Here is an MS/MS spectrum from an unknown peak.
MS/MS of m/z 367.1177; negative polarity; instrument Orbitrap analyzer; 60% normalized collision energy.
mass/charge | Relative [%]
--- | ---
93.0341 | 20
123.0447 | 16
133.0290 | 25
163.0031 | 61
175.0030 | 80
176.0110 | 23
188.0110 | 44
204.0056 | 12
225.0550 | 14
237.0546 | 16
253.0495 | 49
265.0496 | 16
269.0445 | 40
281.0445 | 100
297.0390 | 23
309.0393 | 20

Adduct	[M-H]-
Formula	C21H20O6
Smiles	c1(OC)ccc(-c2oc3c(CC=C(C)C)c(O)cc(O)c3c(=O)c2O)cc1
Name	Icaritin
Main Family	Berberidaceae
